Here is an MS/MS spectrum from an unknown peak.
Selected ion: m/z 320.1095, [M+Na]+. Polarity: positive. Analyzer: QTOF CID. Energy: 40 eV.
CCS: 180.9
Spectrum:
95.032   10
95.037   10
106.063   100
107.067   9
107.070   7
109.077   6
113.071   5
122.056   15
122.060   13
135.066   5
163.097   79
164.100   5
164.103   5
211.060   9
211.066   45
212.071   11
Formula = C15H20FNO2S
Smiles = CC(C(=O)NC1CCCC1)S(=O)Cc1ccc(F)cc1
